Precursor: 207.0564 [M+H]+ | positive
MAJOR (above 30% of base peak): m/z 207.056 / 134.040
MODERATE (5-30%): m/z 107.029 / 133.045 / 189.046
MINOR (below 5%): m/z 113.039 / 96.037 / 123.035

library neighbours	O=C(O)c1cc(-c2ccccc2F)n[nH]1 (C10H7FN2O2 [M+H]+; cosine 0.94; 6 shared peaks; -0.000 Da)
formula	C10H7FN2O2
smiles	O=C(O)c1cc(-c2ccc(F)cc2)n[nH]1
name	5-(4-fluorophenyl)-1H-pyrazole-3-carboxylic acid
instrument	Orbitrap ID-X
collision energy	stepped or merged NCE 20/60
